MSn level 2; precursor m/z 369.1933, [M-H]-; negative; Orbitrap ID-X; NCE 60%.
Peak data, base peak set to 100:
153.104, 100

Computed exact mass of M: 370.2005
Which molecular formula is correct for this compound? C20H26N4O3
Fragment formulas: 153.104 C8H13N2O-
m/z 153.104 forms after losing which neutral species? C12H12N2O2
Groups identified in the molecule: amide; lactam; urea; benzene ring; pyrrolidine
Inferred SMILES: O=C(NC1CC1)C1CCCN1C(=O)NCc1ccc(N2CCCC2=O)cc1
